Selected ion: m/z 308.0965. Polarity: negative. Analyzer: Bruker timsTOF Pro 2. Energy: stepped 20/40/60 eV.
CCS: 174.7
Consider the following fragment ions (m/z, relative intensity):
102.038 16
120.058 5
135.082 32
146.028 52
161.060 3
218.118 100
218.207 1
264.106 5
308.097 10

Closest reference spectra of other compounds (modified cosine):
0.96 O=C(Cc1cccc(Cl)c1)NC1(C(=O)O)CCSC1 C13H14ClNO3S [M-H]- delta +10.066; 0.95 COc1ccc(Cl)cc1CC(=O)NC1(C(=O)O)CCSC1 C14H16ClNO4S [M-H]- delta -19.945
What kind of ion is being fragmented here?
[M-H]-
MolecularFormula:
C15H19NO4S
What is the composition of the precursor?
C15H18NO4S-
Main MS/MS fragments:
264.106 C14H18NO2S-, 218.118 C13H16NO2-, 146.028 C5H8NO2S-, 135.082 C9H11O-, 120.058 C8H8O-, 102.038 C4H8NS-
Neutral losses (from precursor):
CO2 (carbon dioxide) to 264.106
Groups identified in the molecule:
carboxylic acid, amide, methoxy, thioether, benzene ring
In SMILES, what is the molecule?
COc1cc(CC(=O)NC2(C(=O)O)CCSC2)ccc1C
Compound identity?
3-[2-(3-methoxy-4-methylphenyl)acetamido]thiolane-3-carboxylic acid
